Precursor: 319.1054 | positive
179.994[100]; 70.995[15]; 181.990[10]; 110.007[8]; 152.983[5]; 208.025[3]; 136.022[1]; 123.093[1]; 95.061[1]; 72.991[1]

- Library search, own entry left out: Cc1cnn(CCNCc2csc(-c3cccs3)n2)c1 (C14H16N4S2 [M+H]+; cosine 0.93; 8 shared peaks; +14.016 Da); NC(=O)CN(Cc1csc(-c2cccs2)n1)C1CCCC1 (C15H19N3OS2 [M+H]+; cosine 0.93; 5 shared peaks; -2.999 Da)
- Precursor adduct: [M+H]+
- What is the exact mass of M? 318.0973
- Formula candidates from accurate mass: C15H18N4S2 (+2.6 ppm), C20H12F2N2 (+4.0 ppm), C11H18N4O5S (-5.2 ppm); 68 CHNOPSFCl formulas within 10 ppm
- Identify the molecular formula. C15H18N4S2
- What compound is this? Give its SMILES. Cc1cnn(CC(C)NCc2csc(-c3cccs3)n2)c1
- MS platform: Bruker timsTOF Pro 2
- CE: 40 eV
- CCS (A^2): 175.5
